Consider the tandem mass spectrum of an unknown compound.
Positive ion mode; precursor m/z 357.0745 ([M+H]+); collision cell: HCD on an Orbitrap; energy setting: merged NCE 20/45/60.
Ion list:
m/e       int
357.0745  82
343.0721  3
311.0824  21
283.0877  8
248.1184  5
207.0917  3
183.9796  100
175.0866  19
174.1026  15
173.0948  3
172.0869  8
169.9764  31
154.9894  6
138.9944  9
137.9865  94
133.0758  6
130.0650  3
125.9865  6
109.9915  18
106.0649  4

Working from [M+H]+: M = 357.0745 - 1.0073 = 356.0672 Da.
formula_candidates=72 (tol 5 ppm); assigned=C17H13ClN4O3; error=-1.1 ppm; rdbe=13
Identify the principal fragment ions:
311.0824 C17H14ClN3O+, loss of a nitro radical (NO2)
183.9796 C7H3ClNO3+, loss of C10H11N3
174.1026 C10H12N3+, loss of C7H2ClNO3
138.9944 C7H4ClO+, loss of C10H10N4O2
109.9915 C6H3Cl+, loss of C11H11N4O3
Substructure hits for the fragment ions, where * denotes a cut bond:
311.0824 *c1ccc(Cl)c(C(=O)Nc2cc(C)nn2-c2ccccc2)c1
183.9796 *C(=O)c1cc([N+](=O)[O-])ccc1Cl
174.1026 *Nc1cc(C)nn1-c1ccccc1
138.9944 *C(=O)c1cc(*)ccc1Cl
Assigned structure Cc1cc(NC(=O)c2cc([N+](=O)[O-])ccc2Cl)n(-c2ccccc2)n1; molecular formula C17H13ClN4O3.
